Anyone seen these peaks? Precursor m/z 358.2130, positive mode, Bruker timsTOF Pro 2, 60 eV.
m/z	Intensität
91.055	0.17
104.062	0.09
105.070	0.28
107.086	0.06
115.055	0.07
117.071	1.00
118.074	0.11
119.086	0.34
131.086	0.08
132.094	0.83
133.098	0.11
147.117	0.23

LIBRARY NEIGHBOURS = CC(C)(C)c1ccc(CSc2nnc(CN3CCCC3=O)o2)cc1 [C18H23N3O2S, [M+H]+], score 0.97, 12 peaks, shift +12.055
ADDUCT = [M+H]+
FORMULA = C20H27N3O3
PRECURSOR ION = C20H28N3O3+
DIAGNOSTIC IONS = 91.055 = benzyl/tropylium
NAME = N-[(4-tert-butylphenyl)methyl]-1-(2-methoxyethyl)-N-methyl-6-oxo-1,6-dihydropyridazine-3-carboxamide
SMILES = C(=O)(c1ccc(=O)n(CCOC)n1)N(C)Cc1ccc(C(C)(C)C)cc1
